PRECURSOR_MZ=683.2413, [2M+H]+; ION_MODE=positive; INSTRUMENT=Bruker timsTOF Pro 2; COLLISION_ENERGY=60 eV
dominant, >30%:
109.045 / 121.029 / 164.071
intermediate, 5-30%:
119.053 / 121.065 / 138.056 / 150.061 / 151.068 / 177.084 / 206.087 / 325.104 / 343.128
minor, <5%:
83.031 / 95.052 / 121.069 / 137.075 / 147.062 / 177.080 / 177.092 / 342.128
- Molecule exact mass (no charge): 341.1176
- Molecular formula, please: C18H16FN3O3
- Fragmentation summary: 121.065 C8H9O+; 109.045 C7H6F+
- Best-matching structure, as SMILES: CC(Oc1ccc(C(N)=O)cc1)c1nc(Cc2ccc(F)cc2)no1
